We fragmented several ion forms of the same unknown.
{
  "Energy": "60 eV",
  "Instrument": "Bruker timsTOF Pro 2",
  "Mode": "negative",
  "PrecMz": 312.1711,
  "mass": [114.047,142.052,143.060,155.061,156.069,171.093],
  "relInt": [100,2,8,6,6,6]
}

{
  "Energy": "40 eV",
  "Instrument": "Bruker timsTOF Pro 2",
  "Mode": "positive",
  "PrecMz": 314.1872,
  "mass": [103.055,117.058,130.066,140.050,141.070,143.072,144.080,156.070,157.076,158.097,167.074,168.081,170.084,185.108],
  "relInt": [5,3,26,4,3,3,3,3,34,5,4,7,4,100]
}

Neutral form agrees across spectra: 313.1784 from 312.1711 as [M-H]-; 313.1799 from 314.1872 as [M+H]+.
formula	C18H23N3O2
fragments	from the [M-H]- precursor, 171.093 C11H11N2-, 156.069 C10H8N2-, 155.061 C10H7N2-, 143.060 C9H7N2-
name	2-{1-[(1-ethyl-3-phenyl-1H-pyrazol-4-yl)methyl]pyrrolidin-2-yl}acetic acid
smiles	CCn1cc(CN2CCCC2CC(=O)O)c(-c2ccccc2)n1
